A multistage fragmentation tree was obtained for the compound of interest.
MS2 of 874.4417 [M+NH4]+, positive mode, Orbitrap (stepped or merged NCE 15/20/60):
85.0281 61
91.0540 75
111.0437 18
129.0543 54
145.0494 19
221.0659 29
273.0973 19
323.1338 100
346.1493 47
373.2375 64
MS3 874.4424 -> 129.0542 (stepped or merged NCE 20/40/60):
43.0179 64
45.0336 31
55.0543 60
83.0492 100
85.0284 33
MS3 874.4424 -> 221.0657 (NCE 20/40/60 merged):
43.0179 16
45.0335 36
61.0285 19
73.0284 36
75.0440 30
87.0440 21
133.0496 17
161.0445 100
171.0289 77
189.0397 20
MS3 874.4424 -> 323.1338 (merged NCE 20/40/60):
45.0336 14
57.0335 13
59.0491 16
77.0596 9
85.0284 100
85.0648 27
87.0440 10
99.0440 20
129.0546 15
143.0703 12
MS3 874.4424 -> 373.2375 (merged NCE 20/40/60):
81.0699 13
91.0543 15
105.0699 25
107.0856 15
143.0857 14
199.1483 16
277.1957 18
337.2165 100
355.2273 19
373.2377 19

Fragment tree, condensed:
C42H68NO18+ -(C36H59NO15)-> C6H9O3+
C42H68NO18+ -(C34H55NO11)-> C8H13O7+
C42H68NO18+ -(C29H45NO9)-> C13H23O9+
C42H68NO18+ -(C19H35NO14)-> C23H33O4+
{"formula": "C42H64O18", "class": "Organic oxygen compounds > Organooxygen compounds > Carbohydrates and carbohydrate conjugates", "smiles": "C=C1C(C2=CC(=O)OC2)CCC2(O)C1CC1C2CCC2CC(OC3OC(C)C(OC4OC(COC5OC(CO)C(O)C(O)C5O)C(O)C(O)C4O)C(OC)C3O)CCC21C"}
